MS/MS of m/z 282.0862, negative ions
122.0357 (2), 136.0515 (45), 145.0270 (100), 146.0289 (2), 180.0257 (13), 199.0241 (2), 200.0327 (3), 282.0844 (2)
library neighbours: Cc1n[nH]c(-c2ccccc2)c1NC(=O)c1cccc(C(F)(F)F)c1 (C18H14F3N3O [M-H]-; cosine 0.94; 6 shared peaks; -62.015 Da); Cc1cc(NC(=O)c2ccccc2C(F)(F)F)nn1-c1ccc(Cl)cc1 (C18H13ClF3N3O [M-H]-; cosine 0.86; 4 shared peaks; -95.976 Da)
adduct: [M-H]-
formula: C13H12F3N3O
smiles: Cc1n[nH]c(C)c1NC(=O)c1cccc(C(F)(F)F)c1
name: N-(3,5-dimethyl-1H-pyrazol-4-yl)-3-(trifluoromethyl)benzamide
instrument: Bruker timsTOF Pro 2
collision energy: 40 eV
ccs: 162.5
